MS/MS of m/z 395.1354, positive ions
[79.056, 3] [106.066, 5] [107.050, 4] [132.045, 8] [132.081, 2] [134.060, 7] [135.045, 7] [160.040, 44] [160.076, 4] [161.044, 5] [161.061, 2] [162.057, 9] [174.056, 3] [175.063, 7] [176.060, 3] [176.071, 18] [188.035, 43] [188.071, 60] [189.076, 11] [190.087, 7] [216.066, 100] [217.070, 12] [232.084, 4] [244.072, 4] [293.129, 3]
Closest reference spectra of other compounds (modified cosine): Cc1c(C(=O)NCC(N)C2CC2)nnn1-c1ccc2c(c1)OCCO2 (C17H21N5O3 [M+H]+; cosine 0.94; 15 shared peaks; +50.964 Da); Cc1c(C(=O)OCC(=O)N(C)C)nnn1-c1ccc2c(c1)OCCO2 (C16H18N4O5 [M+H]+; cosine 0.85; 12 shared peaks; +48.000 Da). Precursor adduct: [M+H]+. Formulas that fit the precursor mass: C20H18N4O5 (+1.0 ppm), C15H27ClN4O2S2 (+4.4 ppm), C11H23ClF3N6O2P (+5.2 ppm); 160 CHNOPSFCl formulas within 10 ppm. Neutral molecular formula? C20H18N4O5. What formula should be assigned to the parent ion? C20H19N4O5+. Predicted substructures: carboxylic acid, amide, benzene ring. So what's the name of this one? (2S)-2-{[1-(2,3-dihydro-1,4-benzodioxin-6-yl)-5-methyl-1H-1,2,3-triazol-4-yl]formamido}-2-phenylacetic acid. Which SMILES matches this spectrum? Cc1c(C(=O)NC(C(=O)O)c2ccccc2)nnn1-c1ccc2c(c1)OCCO2. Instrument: Bruker timsTOF Pro 2. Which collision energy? 40 eV. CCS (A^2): 199.4.
